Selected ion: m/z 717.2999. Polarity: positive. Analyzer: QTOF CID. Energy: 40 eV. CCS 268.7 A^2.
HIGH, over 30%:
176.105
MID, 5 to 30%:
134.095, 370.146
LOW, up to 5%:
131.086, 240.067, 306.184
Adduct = [2M+Na]+
Formula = C19H25NO3S
Fragments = 370.146 C19H25NNaO3S+; 240.067 C9H15NNaO3S+; 176.105 C9H15NNaO+; 134.095 C7H13NNa+
Name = N-(dicyclopropylmethyl)-2-(1,2,3,4-tetrahydronaphthalene-1-sulfonyl)acetamide
Smiles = c12ccccc1CCCC2S(=O)(=O)CC(=O)NC(C1CC1)C1CC1
